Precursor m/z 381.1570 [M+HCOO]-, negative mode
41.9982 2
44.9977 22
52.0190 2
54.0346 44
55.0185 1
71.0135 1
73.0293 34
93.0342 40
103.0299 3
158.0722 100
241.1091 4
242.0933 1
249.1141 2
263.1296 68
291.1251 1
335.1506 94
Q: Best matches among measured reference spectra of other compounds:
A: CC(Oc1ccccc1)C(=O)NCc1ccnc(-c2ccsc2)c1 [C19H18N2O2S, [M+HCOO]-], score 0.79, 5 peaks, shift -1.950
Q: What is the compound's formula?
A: C19H20N4O2
Q: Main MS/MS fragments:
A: 335.1506 C19H19N4O2-; 263.1296 C16H15N4-; 158.0722 C9H8N3-
Q: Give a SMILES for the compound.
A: CC(Oc1ccccc1)C(=O)NCc1cc(-c2ccncc2)nn1C
Q: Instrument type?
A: Orbitrap ID-X, MSn scans merged into one pseudo-MS2
Q: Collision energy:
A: stepped or merged NCE 15/20/40/60
